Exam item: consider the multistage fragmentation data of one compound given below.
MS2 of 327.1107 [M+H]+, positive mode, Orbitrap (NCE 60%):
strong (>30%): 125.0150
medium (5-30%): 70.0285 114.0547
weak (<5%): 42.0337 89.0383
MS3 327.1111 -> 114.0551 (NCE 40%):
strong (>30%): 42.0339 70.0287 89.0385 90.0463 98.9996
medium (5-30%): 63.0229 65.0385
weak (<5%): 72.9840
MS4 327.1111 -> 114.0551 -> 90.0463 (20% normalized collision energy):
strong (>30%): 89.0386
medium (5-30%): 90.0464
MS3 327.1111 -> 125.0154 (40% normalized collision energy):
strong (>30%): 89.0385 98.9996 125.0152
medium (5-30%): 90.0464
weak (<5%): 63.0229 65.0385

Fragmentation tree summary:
C15H20ClN2O4+ -(C10H12ClNO2)-> C5H8NO2+
C15H20ClN2O4+ -(C8H14N2O4)-> C7H6Cl+
{"formula": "C15H19ClN2O4", "smiles": "O=C(O)CCN(Cc1ccc(Cl)cc1)C(=O)N1CCOCC1"}
